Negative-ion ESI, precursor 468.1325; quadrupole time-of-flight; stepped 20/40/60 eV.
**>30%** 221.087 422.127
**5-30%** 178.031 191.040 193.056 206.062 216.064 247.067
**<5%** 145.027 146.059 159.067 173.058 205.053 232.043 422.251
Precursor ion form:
[M+HCOO]-
Q: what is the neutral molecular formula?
C19H20F3N5OS
Structure, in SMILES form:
FC(F)(F)c1cccc(CNC(=O)CCc2c(C)nc3nc(SC)nn3c2C)c1
